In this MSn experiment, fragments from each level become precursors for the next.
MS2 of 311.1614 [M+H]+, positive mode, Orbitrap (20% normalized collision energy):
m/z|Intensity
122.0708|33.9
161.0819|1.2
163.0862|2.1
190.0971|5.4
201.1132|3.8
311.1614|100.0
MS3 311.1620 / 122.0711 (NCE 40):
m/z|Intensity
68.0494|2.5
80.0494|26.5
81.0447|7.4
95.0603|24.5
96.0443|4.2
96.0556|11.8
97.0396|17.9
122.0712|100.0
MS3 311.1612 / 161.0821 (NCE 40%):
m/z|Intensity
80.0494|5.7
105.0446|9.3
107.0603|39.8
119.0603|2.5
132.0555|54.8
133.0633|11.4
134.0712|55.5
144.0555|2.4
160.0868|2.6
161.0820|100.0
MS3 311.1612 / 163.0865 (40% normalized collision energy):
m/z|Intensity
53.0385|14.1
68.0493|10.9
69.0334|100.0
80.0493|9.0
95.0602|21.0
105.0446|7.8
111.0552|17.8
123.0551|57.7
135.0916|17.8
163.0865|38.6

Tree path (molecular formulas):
C16H19N6O+, minus C10H11N3O gives C6H8N3+
C16H19N6O+, minus C8H10N2O gives C8H9N4+
1. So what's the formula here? C16H18N6O
2. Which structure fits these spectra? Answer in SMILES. C1CCc2nnc(C(=O)N3CCN(c4ncccn4)CC3)cc21
